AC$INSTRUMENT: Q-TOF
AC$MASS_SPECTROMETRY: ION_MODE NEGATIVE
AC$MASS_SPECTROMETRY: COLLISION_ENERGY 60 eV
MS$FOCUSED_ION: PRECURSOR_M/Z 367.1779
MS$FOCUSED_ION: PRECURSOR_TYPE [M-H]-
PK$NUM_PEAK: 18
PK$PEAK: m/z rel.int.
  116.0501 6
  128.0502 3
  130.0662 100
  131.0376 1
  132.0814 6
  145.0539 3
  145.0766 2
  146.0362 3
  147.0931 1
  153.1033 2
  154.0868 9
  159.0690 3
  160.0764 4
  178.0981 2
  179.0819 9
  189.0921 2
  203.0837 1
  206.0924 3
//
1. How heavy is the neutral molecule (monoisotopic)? 368.1848
2. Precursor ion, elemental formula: C20H23N4O3-
3. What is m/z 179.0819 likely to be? C9H11N2O2-
4. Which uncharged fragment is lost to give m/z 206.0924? C10H11NO
5. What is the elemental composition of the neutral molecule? C20H24N4O3
6. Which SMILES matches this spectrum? CCc1ccccc1-n1cc(O)c(C(=O)N2CC3CCCC3C2C(N)=O)n1
